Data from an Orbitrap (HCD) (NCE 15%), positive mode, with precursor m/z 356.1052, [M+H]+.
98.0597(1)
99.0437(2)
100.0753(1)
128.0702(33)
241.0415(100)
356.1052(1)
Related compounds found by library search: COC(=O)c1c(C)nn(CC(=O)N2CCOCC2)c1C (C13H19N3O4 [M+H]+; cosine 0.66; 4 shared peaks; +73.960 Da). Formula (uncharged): C20H18ClNO3. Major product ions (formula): 241.0415 C15H10ClO+, 128.0702 C6H10NO2+. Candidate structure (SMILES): c1cccc(-c2c(CNC(=O)C3CCOC3)oc3ccc(Cl)cc23)c1.
